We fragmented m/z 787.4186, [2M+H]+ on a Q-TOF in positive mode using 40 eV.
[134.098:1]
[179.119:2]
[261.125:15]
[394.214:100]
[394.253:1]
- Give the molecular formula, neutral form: C23H27N3O3
- MS2 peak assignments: 394.214 C23H28N3O3+, 261.125 C14H17N2O3+
- SMILES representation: CCc1ccccc1N1CC(C(=O)Nc2ccc(CC(=O)N(C)C)cc2)CC1=O
